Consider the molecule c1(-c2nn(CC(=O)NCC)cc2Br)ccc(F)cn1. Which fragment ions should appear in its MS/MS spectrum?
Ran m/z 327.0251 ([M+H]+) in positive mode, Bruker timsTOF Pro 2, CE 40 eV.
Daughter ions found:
m/z & Abundance (%) & annotation \\
96.0254 & 4 & C5H3FN+ \\
131.9454 & 4 &  \\
147.0362 & 5 & C8H4FN2+ \\
148.0441 & 17 &  \\
174.0468 & 5 & C9H5FN3+ \\
175.0545 & 26 &  \\
199.9512 & 7 &  \\
226.9618 & 10 &  \\
241.9730 & 7 & C8H6BrFN3+ \\
253.9731 & 100 & C9H6BrFN3+ \\
327.0255 & 4 & C12H13BrFN4O+ \\
